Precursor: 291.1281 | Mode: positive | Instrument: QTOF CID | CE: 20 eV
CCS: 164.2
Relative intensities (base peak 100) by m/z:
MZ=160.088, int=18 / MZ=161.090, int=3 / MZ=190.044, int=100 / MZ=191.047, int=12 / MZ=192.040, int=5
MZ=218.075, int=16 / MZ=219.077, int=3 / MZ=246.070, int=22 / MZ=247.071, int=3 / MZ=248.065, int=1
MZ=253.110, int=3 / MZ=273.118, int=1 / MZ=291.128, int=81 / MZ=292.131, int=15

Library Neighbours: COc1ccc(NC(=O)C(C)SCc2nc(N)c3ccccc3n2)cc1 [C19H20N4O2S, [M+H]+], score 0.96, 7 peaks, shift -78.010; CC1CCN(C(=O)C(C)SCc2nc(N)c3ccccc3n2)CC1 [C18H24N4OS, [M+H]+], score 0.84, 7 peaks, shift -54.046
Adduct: [M+H]+
Formula: C14H18N4OS
Smiles: CC(SCc1nc(N)c2ccccc2n1)C(=O)N(C)C
